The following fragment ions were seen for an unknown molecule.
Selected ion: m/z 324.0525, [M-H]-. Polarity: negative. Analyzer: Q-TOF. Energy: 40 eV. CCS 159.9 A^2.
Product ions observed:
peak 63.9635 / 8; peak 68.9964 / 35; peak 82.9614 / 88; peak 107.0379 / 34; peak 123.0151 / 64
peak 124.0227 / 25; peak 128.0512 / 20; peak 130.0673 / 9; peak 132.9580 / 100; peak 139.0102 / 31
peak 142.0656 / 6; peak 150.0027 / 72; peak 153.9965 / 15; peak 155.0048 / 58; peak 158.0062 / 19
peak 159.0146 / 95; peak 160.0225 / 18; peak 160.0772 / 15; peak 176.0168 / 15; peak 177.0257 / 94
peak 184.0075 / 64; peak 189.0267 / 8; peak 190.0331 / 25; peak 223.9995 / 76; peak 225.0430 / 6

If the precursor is [M-H]-, then M = 324.0525 + 1.0073 = 325.0598 Da.
76 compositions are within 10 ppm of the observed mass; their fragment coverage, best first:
C12H14F3NO4S +0.7 ppm, 100%
C8H13F2N7OS2 +2.1 ppm, 96%
C15H16FNO2S2 -2.7 ppm, 94%
C15H13F2NO3S +4.2 ppm, 90%
C9H13ClFN5O5 +2.6 ppm, 86%
m/z 68.9964 -> CF3- (from C12H14F3NO4S); no match within C8H13F2N7OS2.
Fragment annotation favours C12H14F3NO4S, with a +0.7 ppm error and RDBE of 5.
The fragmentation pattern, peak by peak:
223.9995 C7H5F3NO2S-, loss of C5H8O2
155.0048 C6H5NO2S-, loss of C6H8F3O2
132.9580 CF3O2S-, loss of C11H13NO2
123.0151 C6H5NS-, loss of C6H8F3O4
68.9964 CF3-, loss of C11H13NO4S
Observed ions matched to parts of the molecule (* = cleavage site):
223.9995 *Nc1ccccc1S(=O)(=O)C(F)(F)F
155.0048 *Nc1ccccc1S(*)(=O)=O
132.9580 *S(=O)(=O)C(F)(F)F
68.9964 *C(F)(F)F
Annotation: O=S(=O)(c1ccccc1NCC1(CO)COC1)C(F)(F)F, C12H14F3NO4S
